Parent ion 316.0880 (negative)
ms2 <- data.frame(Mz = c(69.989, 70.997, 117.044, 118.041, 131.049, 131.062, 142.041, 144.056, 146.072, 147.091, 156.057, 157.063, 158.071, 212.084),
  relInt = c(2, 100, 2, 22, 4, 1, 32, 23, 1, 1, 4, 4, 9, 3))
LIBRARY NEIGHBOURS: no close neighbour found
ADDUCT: [M-H]-
NEUTRAL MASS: 317.0946
FORMULA: C14H15N5O2S
FRAGMENTS: 156.057 C9H6N3-, 118.041 C6H4N3-
SMILES: Cc1nnsc1C(=O)N1CC(C)(C)C(=O)Nc2ccncc21
INSTRUMENT: Bruker timsTOF Pro 2
COLLISION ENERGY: 60 eV
CCS: 173.4
